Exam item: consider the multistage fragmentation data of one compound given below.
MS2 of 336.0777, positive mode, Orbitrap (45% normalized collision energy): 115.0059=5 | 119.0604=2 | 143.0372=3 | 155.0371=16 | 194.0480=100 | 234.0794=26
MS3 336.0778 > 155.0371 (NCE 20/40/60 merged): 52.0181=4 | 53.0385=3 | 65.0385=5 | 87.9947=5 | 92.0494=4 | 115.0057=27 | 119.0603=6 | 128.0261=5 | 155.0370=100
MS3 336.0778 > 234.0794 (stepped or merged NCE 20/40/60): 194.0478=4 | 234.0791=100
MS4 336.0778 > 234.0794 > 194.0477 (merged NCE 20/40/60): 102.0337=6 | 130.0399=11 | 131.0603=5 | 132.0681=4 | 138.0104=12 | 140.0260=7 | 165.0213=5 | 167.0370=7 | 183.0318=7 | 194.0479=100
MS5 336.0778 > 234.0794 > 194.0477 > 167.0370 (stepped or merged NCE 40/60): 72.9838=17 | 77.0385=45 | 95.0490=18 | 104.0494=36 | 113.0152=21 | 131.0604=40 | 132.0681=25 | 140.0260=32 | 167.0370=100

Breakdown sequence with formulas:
C15H16Cl2N5+ -(C8H8ClN3)-> C7H8ClN2+
C15H16Cl2N5+ -(C3H3ClN2)-> C12H13ClN3+ -(C3H4)-> C9H9ClN3+ -(CHN)-> C8H8ClN2+
Adduct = [M+H]+
Formula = C15H15Cl2N5
Smiles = C(C1CN(c2nc(C)c(Cl)c(C)c2C#N)C1)n1cc(Cl)cn1
